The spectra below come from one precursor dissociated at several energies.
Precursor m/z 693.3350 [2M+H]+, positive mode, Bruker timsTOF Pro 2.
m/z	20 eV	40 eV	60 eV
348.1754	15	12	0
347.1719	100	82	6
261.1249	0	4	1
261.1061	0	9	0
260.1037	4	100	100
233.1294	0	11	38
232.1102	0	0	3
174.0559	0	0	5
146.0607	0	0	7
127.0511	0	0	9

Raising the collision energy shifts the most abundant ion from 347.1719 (C17H23N4O4+) to 260.1037 (C13H14N3O3+).
Formula	C17H22N4O4
Smiles	c1(C(=O)N2CCOCC2)ccc(C)c(NCC(=O)N2CCNC2=O)c1
